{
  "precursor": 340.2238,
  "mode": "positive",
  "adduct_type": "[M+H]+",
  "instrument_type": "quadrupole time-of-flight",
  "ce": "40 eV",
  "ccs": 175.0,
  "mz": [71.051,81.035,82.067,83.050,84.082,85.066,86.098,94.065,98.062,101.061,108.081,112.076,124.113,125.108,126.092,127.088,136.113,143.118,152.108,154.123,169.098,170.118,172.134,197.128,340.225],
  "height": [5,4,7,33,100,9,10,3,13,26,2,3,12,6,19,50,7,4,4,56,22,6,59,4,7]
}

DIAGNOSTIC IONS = 84.082 = tetrahydropyridinium (piperidine type)
FORMULA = C17H29N3O4
RDBE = 5
SMILES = CC(=O)N1CCC(NC(=O)N2CC(C)(C)OC3(CCOC3)C2)CC1
NAME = N-(1-acetylpiperidin-4-yl)-7,7-dimethyl-2,6-dioxa-9-azaspiro[4.5]decane-9-carboxamide
